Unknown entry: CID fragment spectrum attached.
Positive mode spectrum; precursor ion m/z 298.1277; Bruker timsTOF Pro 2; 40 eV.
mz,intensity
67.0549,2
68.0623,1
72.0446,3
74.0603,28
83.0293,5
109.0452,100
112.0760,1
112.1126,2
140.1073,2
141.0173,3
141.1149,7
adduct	[M+H]+
neutral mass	297.1199
precursor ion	C15H21FNO2S+
fragments	141.1149 C8H15NO+; 109.0452 C7H6F+; 74.0603 C3H8NO+
diagnostic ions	109.0452 = fluorobenzyl
formula	C15H20FNO2S
rdbe	6
groups	amide; benzene ring; aryl fluoride
smiles	O=S(Cc1ccccc1F)C(C)C(=O)NC1CCCC1
